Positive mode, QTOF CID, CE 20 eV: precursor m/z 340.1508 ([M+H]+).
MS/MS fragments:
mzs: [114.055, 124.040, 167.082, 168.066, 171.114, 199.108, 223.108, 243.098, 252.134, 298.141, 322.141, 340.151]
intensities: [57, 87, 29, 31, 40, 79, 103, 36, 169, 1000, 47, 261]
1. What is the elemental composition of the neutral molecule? C15H21N3O6
2. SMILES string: CC(=O)N(CC(=O)O)CC1CN(C(=O)c2c(C)noc2C)CCO1
